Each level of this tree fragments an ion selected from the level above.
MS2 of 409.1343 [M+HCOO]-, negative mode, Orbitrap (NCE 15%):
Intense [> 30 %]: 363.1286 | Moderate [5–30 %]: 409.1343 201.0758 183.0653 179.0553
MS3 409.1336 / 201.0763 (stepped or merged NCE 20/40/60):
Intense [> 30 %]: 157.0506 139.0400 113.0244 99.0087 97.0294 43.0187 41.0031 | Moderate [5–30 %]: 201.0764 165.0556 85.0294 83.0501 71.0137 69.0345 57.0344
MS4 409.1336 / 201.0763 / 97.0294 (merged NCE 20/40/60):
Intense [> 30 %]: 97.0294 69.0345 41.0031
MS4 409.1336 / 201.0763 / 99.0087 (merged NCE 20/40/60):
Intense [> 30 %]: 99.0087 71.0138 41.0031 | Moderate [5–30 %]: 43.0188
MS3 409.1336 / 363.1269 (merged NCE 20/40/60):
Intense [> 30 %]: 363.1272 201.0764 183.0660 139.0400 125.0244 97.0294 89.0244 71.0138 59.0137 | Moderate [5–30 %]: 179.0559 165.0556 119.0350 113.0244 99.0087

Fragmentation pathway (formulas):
C16H25O12-, minus C7H12O7 gives C9H13O5-, minus C4H8O3 gives C5H5O2-
C16H25O12-, minus C7H12O7 gives C9H13O5-, minus C5H10O2 gives C4H3O3-
C16H25O12-, minus CH2O2 gives C15H23O10-
1. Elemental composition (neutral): C15H24O10
2. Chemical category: Prenol lipids / Terpene glycosides
3. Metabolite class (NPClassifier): Terpenoids > Monoterpenoids
4. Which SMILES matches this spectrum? C1(CO)OC(OC2OC=CC3(O)C(O)CC(C)(O)C23)C(O)C(O)C1O
5. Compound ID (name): Harpagide
6. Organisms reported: Scrophularia ningpoensis, Harpagophytum procumbens, Ajuga reptans, among others
